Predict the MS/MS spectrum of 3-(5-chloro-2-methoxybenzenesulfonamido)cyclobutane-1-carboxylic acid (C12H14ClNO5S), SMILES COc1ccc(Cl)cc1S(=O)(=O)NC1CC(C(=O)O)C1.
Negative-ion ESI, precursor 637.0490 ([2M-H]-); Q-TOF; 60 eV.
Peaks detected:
**MID-SIZE PEAKS (5-30%)** 318.0212, 274.0304
**BIG PEAKS (above 30% of base peak)** 219.9837, 204.9732, 141.0107, 111.0005
